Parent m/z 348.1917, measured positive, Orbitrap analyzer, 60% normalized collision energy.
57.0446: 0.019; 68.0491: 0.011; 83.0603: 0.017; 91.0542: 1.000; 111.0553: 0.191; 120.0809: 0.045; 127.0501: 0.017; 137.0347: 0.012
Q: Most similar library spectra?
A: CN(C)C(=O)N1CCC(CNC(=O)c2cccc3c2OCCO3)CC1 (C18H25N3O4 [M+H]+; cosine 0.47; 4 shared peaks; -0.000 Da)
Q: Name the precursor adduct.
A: [M+H]+
Q: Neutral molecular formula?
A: C18H25N3O4
Q: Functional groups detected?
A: ester; tertiary amine; carbamate; benzene ring
Q: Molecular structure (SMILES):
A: CCOC(=O)NN=C1CCN(Cc2ccccc2)CC1C(=O)OCC
